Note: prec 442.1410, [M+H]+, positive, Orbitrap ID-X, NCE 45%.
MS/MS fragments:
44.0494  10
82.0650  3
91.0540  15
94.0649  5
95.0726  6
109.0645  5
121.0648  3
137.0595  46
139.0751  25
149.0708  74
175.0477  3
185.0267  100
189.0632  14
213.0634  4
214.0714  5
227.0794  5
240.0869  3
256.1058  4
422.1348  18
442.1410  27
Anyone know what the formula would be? C20H22F3N3O3S
Annotated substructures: methoxy; aniline nitrogen; sulfonamide; benzene ring; pyridine; pyrrolidine; trifluoromethyl
Q: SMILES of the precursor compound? COc1ccc(S(=O)(=O)N2CC3CN(c4ccc(C(F)(F)F)cn4)CC3C2)cc1C
